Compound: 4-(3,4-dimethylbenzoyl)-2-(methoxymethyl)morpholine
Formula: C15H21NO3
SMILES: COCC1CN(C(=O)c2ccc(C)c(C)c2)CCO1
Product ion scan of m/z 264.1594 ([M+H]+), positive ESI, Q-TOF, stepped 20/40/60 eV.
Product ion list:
mz:133.0661 int:100; mz:105.0706 int:33; mz:77.0392 int:9; mz:79.0549 int:8; mz:103.0547 int:8; mz:264.1602 int:5
